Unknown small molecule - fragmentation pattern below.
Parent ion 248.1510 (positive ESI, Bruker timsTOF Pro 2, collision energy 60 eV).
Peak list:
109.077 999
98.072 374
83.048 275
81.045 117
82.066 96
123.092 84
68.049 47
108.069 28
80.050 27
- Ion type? [M+H]+
- Molecular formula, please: C12H17N5O
- Which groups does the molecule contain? amide; pyrazole
- Proposed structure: Cc1c(CCC(=O)Nc2ccnn2C)cnn1C
